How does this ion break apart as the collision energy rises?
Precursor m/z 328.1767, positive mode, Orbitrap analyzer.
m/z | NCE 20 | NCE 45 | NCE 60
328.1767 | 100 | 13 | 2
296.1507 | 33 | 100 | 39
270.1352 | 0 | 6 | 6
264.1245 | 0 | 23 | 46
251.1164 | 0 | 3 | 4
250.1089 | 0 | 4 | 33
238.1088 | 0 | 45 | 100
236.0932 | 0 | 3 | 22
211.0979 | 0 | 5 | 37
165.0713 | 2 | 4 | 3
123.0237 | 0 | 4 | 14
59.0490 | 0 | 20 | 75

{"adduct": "[M+H]+", "fragments": "264.1245 C15H14N5+; 250.1089 C14H12N5+; 236.0932 C13H10N5+; 59.0490 C3H7O+", "formula": "C17H21N5O2", "smiles": "COCCN(CCOC)c1ncnc2c1cnn2-c1ccccc1"}
